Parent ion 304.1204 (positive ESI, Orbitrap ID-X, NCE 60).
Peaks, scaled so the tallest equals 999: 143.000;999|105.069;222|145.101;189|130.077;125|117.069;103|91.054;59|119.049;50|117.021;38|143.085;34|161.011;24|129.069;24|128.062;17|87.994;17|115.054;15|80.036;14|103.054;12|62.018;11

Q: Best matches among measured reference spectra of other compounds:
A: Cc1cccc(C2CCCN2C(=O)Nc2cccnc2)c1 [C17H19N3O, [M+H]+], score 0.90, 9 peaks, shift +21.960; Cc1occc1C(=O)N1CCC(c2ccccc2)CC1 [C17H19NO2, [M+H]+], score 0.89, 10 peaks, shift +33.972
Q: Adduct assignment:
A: [M+H]+
Q: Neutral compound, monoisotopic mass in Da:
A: 303.1138
Q: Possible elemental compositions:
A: C14H14FN5O2 (-0.1 ppm), C8H22ClN5O3S (-0.2 ppm), C15H18N3O2P (-1.8 ppm), C16H18ClN3O (-2.4 ppm); 17 CHNOPSFCl formulas within 5 ppm
Q: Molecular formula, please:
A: C16H18ClN3O
Q: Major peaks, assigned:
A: 145.101 C11H13+, 143.000 C5H4ClN2O+, 130.077 C10H10+, 117.069 C9H9+, 105.069 C8H9+
Q: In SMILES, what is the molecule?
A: Cc1ccccc1C1CCCN1C(=O)c1c(Cl)cnn1C
Q: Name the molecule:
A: 4-CHLORO-1-METHYL-5-[2-(2-METHYLPHENYL)PYRROLIDINE-1-CARBONYL]-1H-PYRAZOLE
